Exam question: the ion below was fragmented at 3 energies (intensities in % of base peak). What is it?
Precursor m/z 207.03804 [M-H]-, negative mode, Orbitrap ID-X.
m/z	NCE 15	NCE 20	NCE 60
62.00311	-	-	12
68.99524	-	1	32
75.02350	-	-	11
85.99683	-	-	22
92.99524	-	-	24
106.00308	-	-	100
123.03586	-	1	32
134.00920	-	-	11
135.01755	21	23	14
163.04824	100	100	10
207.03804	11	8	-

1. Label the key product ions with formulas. 163.04824 C6H6F3N2-, 135.01755 C4H2F3N2-, 134.00920 C4HF3N2-, 123.03586 C6H4FN2-, 68.99524 CF3-
2. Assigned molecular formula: C7H7F3N2O2
3. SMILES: FC(F)(F)c1c(C(=O)O)cnn1CC
